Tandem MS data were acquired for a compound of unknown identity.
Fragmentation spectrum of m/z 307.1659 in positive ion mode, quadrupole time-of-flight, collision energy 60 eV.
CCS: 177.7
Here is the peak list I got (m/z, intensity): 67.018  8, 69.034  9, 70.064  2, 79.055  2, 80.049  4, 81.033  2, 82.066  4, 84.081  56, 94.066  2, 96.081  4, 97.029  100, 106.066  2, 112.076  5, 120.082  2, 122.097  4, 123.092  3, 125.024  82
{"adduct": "[M+H]+", "formula": "C16H22N2O4", "smiles": "O=C(NCC1CC1)C1CCCN(Cc2cc(=O)c(O)co2)C1"}
